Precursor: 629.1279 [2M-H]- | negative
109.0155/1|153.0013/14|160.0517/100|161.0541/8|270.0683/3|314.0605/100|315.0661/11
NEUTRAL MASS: 315.0678
FORMULA: C15H13N3O3S
FRAGMENTS: 314.0605 C15H12N3O3S-; 160.0517 C8H6N3O-; 153.0013 C7H5O2S-
SMILES: O=C(O)CC(NC(=O)c1cccc2cn[nH]c12)c1cccs1
NAME: 3-[(1H-indazol-7-yl)formamido]-3-(thiophen-2-yl)propanoic acid
INSTRUMENT: Bruker timsTOF Pro 2
COLLISION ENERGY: 40 eV
CCS: 235.5
